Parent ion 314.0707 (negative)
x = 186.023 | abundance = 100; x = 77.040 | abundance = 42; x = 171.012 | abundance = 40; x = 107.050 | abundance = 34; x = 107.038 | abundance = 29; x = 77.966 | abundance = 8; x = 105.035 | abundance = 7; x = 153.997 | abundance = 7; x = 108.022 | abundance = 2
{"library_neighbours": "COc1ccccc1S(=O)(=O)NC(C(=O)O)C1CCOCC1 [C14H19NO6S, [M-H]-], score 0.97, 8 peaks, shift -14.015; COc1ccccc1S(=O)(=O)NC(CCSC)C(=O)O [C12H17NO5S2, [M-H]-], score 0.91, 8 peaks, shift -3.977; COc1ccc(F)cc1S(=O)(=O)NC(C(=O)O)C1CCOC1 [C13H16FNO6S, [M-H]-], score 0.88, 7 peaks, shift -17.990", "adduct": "[M-H]-", "formula": "C13H17NO6S", "fragments": "186.023 C7H8NO3S-, 171.012 C7H7O3S-, 153.997 C6H4NO2S-, 107.050 C7H7O-, 107.038 C6H5NO-, 105.035 C7H5O-, 77.966 NO2S-, 77.040 C6H5-", "name": "4-(2-methoxybenzenesulfonamido)oxane-4-carboxylic acid", "smiles": "COc1ccccc1S(=O)(=O)NC1(C(=O)O)CCOCC1", "instrument": "Bruker timsTOF Pro 2", "collision_energy": "40 eV", "ccs": "165.0"}
